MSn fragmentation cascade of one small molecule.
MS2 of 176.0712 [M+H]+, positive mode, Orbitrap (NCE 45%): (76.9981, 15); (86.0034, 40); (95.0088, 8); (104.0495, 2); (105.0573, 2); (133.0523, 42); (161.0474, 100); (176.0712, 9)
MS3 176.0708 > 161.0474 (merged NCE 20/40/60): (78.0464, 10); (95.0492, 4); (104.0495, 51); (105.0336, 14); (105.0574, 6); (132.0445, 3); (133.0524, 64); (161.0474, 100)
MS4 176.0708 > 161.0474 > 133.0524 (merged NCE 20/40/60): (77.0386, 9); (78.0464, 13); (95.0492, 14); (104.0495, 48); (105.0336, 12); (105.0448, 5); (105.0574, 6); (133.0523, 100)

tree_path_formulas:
C10H10NO2+ -(CH3)-> C9H7NO2+ -(CO)-> C8H7NO+
formula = C10H9NO2
smiles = COc1c[nH]c(=O)c2ccccc12
name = 4-methoxy-2h-isoquinolin-1-one
